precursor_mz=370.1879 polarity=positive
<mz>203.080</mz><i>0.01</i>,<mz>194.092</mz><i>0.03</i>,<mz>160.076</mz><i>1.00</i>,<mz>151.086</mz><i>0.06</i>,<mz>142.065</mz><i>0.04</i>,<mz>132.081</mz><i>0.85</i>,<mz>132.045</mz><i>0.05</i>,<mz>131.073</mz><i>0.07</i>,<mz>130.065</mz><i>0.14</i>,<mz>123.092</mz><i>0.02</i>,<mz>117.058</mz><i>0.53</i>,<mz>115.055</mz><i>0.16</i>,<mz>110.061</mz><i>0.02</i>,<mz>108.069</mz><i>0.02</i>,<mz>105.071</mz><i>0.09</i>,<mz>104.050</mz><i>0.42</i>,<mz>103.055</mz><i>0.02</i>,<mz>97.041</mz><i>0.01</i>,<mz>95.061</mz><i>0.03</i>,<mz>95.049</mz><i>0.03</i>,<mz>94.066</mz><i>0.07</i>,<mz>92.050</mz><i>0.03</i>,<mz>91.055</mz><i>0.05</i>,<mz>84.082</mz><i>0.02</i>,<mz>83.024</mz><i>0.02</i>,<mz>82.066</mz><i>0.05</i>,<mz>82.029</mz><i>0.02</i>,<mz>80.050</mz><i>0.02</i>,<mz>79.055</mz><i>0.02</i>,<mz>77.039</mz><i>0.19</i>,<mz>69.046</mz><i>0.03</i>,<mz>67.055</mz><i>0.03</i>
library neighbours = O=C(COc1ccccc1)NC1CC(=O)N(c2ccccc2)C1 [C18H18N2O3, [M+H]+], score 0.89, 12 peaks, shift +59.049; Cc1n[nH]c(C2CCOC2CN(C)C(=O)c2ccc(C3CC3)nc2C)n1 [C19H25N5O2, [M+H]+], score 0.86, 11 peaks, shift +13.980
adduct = [M+H]+
candidate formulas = C19H23N5O3 (+1.4 ppm), C15H27F3N3O2P (+3.6 ppm), C15H29ClFN3O4 (-6.6 ppm), C11H24FN7O6 (+9.2 ppm), C24H23N3O (-9.5 ppm); 52 CHNOPSFCl formulas within 10 ppm
formula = C19H23N5O3
fragments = 160.076 C10H10NO+; 132.081 C9H10N+; 131.073 C9H9N+; 130.065 C9H8N+; 117.058 C8H7N+; 115.055 C9H7+; 104.050 C7H6N+; 77.039 C6H5+
diagnostic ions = 77.039 = phenyl
groups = lactam, urea, benzene ring, piperidine
name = 4-(3-methyl-1,2,4-oxadiazol-5-yl)-N-(5-oxo-1-phenylpyrrolidin-3-yl)piperidine-1-carboxamide
smiles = Cc1noc(C2CCN(C(=O)NC3CC(=O)N(c4ccccc4)C3)CC2)n1
instrument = Bruker timsTOF Pro 2
collision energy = 60 eV
ccs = 184.6
